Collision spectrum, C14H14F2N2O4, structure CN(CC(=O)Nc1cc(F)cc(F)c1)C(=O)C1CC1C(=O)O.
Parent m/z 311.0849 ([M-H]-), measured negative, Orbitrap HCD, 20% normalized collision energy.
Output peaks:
- ABUNDANT, > 30 %: 199.0680, 311.0844
- LESS ABUNDANT, 5–30 %: 138.0555, 182.0452, 240.0472
- LOW ABUNDANCE, ≤ 5 %: 267.0945
